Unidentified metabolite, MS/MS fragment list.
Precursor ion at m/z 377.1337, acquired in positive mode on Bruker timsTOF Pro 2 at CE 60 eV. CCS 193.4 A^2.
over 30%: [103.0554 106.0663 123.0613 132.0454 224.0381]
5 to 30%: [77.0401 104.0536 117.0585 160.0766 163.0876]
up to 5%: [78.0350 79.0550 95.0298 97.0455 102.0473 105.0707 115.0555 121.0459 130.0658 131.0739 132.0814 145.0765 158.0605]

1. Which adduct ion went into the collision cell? [M+H]+
2. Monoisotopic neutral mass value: 376.1257
3. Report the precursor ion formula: C19H22FN2O3S+
4. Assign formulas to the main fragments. 224.0381 C10H10NO3S+; 123.0613 C8H8F+
5. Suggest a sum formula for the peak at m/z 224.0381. C10H10NO3S+
6. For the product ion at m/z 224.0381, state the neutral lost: C9H12FN
7. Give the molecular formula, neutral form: C19H21FN2O3S
8. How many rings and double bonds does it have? 10
9. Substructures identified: amide; aniline nitrogen; sulfonamide; benzene ring; aryl fluoride
10. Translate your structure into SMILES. CC(c1ccc(F)cc1)N(C)C(=O)c1ccc(N2CCCS2(=O)=O)cc1
